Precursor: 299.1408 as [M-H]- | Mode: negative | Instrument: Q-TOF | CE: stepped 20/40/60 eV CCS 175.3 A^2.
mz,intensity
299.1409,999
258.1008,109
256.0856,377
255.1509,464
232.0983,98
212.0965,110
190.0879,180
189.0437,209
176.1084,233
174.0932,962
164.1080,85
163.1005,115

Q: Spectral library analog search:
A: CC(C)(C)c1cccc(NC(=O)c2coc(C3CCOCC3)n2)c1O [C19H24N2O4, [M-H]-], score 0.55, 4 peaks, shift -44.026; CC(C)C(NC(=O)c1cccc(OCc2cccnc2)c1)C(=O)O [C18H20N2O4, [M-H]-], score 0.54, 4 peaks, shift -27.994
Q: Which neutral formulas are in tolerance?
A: C9H22ClFN6O2 (+1.3 ppm), C14H21FN2O4 (-1.5 ppm), C17H20N2O3 (+2.3 ppm), C9H24N4O5S (+4.4 ppm), C15H17FN6 (-6.0 ppm); 32 CHNOPSFCl formulas within 10 ppm
Q: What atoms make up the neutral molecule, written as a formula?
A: C17H20N2O3
Q: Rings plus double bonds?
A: 9
Q: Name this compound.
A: 3-cyclopropyl-N-[4-hydroxy-2-methyl-5-(propan-2-yl)phenyl]-1,2-oxazole-4-carboxamide
Q: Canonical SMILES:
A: Cc1cc(O)c(C(C)C)cc1NC(=O)c1conc1C1CC1
